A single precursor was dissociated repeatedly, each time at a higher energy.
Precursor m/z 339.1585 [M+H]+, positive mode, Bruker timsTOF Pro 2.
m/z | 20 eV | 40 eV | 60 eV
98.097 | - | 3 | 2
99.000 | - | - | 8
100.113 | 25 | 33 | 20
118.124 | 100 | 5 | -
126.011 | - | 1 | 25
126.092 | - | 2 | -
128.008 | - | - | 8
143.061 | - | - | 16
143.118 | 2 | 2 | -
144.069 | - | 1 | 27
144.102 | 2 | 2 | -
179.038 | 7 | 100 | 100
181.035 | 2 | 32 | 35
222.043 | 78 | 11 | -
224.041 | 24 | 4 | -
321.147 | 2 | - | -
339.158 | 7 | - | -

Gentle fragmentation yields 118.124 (C6H16NO+) as the main ion, while stronger fragmentation makes 179.038 (C9H8ClN2+) the main ion.
1. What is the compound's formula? C16H23ClN4O2
2. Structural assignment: CCN(CC(C)(C)O)C(=O)NC(C)c1nc2cc(Cl)ccc2[nH]1
3. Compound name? 1-[1-(5-chloro-1H-1,3-benzodiazol-2-yl)ethyl]-3-ethyl-3-(2-hydroxy-2-methylpropyl)urea
